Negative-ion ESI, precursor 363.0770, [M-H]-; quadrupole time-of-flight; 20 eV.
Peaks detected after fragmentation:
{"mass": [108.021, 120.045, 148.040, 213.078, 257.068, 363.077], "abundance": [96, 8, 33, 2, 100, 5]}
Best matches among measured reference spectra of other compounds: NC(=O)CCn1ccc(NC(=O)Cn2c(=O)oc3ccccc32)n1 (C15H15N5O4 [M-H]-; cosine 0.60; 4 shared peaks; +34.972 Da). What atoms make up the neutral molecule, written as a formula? C15H16N4O5S. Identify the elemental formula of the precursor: C15H15N4O5S-. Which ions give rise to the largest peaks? 257.068 C12H9N4O3-, 148.040 C8H6NO2-, 120.045 C7H6NO-, 108.021 C4H2N3O-. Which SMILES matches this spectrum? CS(=O)(=O)CCn1ccc(NC(=O)Cn2c(=O)oc3ccccc32)n1.
